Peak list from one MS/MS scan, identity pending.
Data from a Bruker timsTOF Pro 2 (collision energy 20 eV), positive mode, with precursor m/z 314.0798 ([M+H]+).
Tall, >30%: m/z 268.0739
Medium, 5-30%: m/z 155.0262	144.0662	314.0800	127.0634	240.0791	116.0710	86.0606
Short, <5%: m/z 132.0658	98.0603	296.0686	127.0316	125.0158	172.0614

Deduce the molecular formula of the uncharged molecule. C14H16ClNO5. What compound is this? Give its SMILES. Cc1cc(OCC(=O)N2CCOCC2C(=O)O)ccc1Cl.
